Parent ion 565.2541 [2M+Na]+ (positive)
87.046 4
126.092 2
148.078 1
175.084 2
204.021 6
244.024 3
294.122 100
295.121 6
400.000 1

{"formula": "C15H17N3O2", "fragments": "294.122 C15H17N3NaO2+", "rdbe": "9", "smiles": "CCC(c1nnc(-c2ccccc2)o1)N1CCCC1=O", "instrument": "Bruker timsTOF Pro 2", "collision_energy": "60 eV", "ccs": "224.3"}
